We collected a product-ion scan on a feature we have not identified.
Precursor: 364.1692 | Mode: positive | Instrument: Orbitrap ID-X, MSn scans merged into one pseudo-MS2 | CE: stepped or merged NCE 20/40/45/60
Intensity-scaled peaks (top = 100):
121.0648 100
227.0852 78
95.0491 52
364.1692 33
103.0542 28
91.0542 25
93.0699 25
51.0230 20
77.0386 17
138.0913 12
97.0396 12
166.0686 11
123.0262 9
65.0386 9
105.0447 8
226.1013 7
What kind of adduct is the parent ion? [M+H]+
Formula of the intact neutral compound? C18H25N3O3S
Which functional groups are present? amide; phenol; urea; thioether; benzene ring
Structure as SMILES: O=C(CCCCC1SCC2NC(=O)NC21)NCCc1ccc(O)cc1
Compound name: Biotinyl tyramide
